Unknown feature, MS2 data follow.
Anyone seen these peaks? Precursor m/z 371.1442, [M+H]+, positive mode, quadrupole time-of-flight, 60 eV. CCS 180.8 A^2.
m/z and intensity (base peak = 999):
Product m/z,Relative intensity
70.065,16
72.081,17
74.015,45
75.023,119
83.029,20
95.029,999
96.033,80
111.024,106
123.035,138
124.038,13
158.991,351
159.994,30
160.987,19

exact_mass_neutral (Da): 370.1363. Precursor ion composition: C17H24FN2O4S+. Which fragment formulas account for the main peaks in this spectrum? 158.991 C6H4FO2S+, 95.029 C6H4F+, 75.023 C6H3+. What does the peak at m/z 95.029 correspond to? C6H4F+. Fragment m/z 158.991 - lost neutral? C11H20N2O2. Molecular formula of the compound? C17H23FN2O4S. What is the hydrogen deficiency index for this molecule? 7. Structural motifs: amide, sulfonamide, benzene ring, aryl fluoride. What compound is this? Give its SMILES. C1(CN(C(=O)C(C)NS(=O)(=O)c2ccccc2F)C2CC2)CCOC1.
